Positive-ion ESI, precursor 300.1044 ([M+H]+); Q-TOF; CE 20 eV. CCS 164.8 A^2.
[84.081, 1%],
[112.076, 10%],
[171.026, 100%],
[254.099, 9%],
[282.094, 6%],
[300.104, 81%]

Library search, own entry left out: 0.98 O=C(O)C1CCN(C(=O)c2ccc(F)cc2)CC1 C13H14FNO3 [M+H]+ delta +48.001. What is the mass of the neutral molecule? 299.0969. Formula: C14H15F2NO4. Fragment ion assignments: 254.099 C13H14F2NO2+; 171.026 C8H5F2O2+; 112.076 C6H10NO+. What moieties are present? carboxylic acid, amide, benzene ring, piperidine. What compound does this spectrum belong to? 1-[3-(difluoromethoxy)benzoyl]piperidine-4-carboxylic acid. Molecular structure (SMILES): c1(OC(F)F)cccc(C(=O)N2CCC(C(=O)O)CC2)c1.
